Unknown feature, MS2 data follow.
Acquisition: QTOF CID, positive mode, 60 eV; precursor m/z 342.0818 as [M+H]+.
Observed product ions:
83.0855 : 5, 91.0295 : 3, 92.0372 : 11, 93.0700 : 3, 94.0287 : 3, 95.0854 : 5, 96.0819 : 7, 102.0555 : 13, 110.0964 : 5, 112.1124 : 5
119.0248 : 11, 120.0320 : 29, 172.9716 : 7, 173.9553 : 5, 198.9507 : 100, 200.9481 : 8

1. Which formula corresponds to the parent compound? C14H20BrN3O2
2. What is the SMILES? COC1(C)CCCN(C(=O)Nc2ccncc2Br)CC1
3. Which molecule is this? N-(3-bromopyridin-4-yl)-4-methoxy-4-methylazepane-1-carboxamide
